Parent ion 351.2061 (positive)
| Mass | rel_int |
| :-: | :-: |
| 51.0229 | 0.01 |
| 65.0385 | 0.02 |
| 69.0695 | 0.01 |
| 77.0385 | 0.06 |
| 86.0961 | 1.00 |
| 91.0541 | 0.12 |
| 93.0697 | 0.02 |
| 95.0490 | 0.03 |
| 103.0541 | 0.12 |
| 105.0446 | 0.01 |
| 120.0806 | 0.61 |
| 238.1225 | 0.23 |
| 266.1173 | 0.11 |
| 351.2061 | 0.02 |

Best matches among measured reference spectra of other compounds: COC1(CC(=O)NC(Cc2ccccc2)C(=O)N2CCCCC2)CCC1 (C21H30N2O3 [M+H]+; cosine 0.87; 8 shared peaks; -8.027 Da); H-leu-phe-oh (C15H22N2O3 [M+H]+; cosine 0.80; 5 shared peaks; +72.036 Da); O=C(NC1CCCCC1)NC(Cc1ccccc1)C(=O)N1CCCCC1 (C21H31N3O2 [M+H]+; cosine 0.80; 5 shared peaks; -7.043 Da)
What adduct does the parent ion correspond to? [M+H]+
Neutral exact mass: 350.1994
Possible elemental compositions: C19H30ClF3 (0.0 ppm), C14H30N4O4S (+0.1 ppm), C22H26N2O2 (-1.7 ppm), C14H28ClFN6O (-2.5 ppm), C9H25F3N8O3 (-3.8 ppm); 17 CHNOPSFCl formulas within 5 ppm
Which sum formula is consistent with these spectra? C22H26N2O2
Label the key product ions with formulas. 238.1225 C16H16NO+; 120.0806 C8H10N+; 86.0961 C5H12N+
Calc. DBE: 11
Enter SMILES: O=C(Cc1ccccc1)NC(Cc1ccccc1)C(=O)N1CCCCC1
Which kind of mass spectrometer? Orbitrap ID-X, MSn scans merged into one pseudo-MS2
Which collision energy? stepped or merged NCE 15/20/40/60
